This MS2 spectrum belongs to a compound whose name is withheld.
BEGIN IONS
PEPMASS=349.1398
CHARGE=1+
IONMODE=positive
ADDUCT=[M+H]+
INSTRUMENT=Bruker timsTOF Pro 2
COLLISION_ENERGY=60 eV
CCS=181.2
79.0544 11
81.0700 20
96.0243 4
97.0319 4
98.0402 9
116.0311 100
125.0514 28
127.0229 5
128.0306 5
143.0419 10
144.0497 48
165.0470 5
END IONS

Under [M+H]+, neutral M equals 349.1398 - 1.0073 = 348.1325 Da.
The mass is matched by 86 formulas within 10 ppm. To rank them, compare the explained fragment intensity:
C10H20N8O4S -0.9 ppm, 100%
C15H20ClF3N4 -1.0 ppm, 100%
C13H16F4N6O +1.0 ppm, 100%
C15H22F2N2O3S +1.7 ppm, 100%
The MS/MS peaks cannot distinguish C15H22F2N2O3S from C10H20N8O4S. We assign C15H22F2N2O3S (+1.7 ppm error, RDBE 5).
Which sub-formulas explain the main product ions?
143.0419 C6H5F2N2+, loss of C9H18O3S
128.0306 C6H4F2N+, loss of C9H19NO3S
125.0514 C6H6FN2+, loss of C9H17FO3S
81.0700 C6H9+, loss of C9H14F2N2O3S
79.0544 C6H7+, loss of C9H16F2N2O3S
Product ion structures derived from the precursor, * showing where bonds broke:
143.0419 *Nc1cc(N*)c(F)cc1F
Solution: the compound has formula C15H22F2N2O3S and SMILES CCCS(=O)(=O)Nc1cc(NC(=O)CCC(C)C)c(F)cc1F.
